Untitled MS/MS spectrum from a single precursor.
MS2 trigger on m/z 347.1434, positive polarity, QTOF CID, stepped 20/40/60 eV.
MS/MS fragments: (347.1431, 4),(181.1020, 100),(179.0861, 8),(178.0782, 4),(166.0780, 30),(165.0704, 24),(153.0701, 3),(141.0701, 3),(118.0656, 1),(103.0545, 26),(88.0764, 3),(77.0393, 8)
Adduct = [M+H]+
Formula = C18H22N2O3S
Smiles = O=S(=O)(NCC(c1ccccc1)c1ccccc1)N1CCOCC1
